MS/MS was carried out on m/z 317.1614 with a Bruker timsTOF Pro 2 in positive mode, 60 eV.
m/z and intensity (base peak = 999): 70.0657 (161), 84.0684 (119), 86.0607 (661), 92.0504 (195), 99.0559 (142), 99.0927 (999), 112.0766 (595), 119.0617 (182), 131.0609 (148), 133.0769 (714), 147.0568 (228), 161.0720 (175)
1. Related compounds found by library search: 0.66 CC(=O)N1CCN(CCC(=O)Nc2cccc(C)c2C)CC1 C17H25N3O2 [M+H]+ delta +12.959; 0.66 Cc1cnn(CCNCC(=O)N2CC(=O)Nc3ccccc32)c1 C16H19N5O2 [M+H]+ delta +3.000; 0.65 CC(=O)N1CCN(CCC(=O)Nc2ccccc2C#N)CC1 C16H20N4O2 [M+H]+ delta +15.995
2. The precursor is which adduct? [M+H]+
3. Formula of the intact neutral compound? C16H20N4O3
4. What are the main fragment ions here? 147.0568 C8H7N2O+; 133.0769 C8H9N2+; 112.0766 C6H10NO+; 99.0927 C5H11N2+; 86.0607 C4H8NO+
5. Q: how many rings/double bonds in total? 9
6. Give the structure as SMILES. CC1CC(=O)NCCN1CC(=O)N1CC(=O)Nc2ccccc21
